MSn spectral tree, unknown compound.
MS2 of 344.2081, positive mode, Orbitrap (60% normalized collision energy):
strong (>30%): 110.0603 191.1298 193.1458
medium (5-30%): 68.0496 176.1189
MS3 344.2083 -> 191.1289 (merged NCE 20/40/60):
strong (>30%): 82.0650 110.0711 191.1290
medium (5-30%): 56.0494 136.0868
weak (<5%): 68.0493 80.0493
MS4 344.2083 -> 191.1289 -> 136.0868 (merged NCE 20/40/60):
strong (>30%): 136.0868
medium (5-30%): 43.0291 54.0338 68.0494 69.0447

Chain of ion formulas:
C18H26N5O2+ -(C8H11NO2)-> C10H15N4+ -(C3H5N)-> C7H10N3+
ADDUCT	[M+H]+
FORMULA	C18H25N5O2
SMILES	Cc1noc(C)c1CCC(=O)N1CCC(c2nc(C3CC3)n[nH]2)CC1
NAME	1-[4-(5-CYCLOPROPYL-4H-1,2,4-TRIAZOL-3-YL)PIPERIDIN-1-YL]-3-(3,5-DIMETHYL-1,2-OXAZOL-4-YL)PROPAN-1-ONE
